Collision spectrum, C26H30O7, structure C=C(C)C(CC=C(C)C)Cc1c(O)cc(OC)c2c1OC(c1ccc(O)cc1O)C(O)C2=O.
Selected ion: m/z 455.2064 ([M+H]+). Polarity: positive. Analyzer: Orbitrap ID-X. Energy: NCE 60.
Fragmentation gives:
67.054 / 2% (C5H7+), 95.049 / 3% (C6H7O+), 123.044 / 26% (C7H7O2+),
151.039 / 3% (C8H7O3+), 153.055 / 8% (C8H9O3+), 179.034 / 100% (C9H7O4+),
197.045 / 15% (C9H9O5+), 285.077 / 2% (C16H13O5+)
